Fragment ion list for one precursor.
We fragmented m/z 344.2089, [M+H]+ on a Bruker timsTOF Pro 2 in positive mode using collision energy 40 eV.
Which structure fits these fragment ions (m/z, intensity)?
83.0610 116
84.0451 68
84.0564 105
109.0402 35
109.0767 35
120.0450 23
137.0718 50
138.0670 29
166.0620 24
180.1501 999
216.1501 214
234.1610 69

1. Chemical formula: C18H25N5O2
2. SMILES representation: O=C(CCc1nc(C2CC2)no1)Nc1cc(C2CCCCCC2)[nH]n1
